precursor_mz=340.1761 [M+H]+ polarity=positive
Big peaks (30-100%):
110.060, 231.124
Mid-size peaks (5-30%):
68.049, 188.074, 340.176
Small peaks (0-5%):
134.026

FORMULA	C18H21N5O2
FRAGMENTS	231.124 C12H15N4O+, 110.060 C6H8NO+, 68.049 C4H6N+
SMILES	Cc1noc(C)c1CN1CCCC(c2nc(-c3ccncc3)no2)C1
INSTRUMENT	Orbitrap ID-X
COLLISION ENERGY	NCE 20%
